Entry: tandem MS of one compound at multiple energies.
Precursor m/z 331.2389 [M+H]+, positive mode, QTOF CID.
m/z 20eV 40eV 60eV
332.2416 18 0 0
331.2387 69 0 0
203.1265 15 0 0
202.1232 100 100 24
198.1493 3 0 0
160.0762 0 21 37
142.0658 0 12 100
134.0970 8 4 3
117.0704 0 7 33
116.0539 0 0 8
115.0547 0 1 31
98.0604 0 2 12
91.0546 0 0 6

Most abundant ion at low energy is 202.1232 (C13H16NO+); at high energy it is 142.0658 (C10H8N+).
Q: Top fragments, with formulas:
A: 202.1232 C13H16NO+, 160.0762 C10H10NO+, 142.0658 C10H8N+, 117.0704 C9H9+, 115.0547 C9H7+, 98.0604 C5H8NO+
Q: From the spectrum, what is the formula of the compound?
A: C20H30N2O2
Q: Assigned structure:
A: CC1CC(NCCCC(=O)N2CCc3ccccc3C2)CC(C)O1
